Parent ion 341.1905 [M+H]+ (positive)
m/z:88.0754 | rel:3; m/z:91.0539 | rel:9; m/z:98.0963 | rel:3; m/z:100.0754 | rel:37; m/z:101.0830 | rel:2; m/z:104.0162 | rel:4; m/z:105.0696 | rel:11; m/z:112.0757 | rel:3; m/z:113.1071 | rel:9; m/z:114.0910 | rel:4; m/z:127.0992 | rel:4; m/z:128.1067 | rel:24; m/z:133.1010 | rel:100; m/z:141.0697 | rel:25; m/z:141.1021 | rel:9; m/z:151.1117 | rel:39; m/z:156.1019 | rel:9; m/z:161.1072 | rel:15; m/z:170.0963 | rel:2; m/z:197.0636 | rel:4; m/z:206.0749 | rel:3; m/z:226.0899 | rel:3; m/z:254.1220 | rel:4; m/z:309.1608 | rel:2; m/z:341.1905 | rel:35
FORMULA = C17H28N2O3S
FRAGMENTS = 197.0636 C10H13O2S+; 141.1021 C7H13N2O+; 133.1010 C10H13+; 128.1067 C7H14NO+; 127.0992 C7H13NO+; 114.0910 C6H12NO+; 113.1071 C6H13N2+; 100.0754 C5H10NO+
GROUPS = tertiary amine; sulfonamide; benzene ring; morpholine
SMILES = Cc1cc(C)c(C)c(S(=O)(=O)NCCCN2CCOCC2)c1C
INSTRUMENT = Orbitrap ID-X
COLLISION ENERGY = NCE 45%
